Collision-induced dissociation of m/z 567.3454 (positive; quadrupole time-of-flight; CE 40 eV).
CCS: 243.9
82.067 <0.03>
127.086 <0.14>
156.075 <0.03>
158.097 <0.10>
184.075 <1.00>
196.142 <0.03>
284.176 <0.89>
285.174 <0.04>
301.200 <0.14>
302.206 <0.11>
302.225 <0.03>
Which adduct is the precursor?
[2M+H]+
So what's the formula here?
C17H21N3O
Any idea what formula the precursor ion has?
C34H43N6O2+
Structural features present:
amide; primary amine; benzene ring; pyrrolidine
Suggested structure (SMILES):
Cn1c(C(=O)N2CCC(CN)C2)ccc1-c1ccccc1
